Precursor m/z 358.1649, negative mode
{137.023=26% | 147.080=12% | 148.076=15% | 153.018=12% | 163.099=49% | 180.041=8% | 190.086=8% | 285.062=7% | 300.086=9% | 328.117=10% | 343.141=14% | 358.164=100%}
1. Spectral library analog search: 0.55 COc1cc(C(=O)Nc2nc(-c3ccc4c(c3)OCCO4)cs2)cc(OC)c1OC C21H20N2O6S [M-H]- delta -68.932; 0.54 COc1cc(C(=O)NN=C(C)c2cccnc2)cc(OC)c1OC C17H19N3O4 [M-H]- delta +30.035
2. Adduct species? [M-H]-
3. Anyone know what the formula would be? C20H25NO5
4. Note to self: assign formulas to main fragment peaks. 343.141 C19H21NO5-; 328.117 C18H18NO5-; 300.086 C16H14NO5-; 190.086 C11H12NO2-; 180.041 C9H8O4-; 148.076 C9H10NO-; 147.080 C10H11O-
5. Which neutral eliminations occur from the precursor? CH3 (a methyl radical) to 343.141
6. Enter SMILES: COc1cc(C(=O)Nc2cc(C)c(O)cc2C(C)C)cc(OC)c1OC
7. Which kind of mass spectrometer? Orbitrap ID-X
8. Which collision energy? stepped or merged NCE 20/45/60
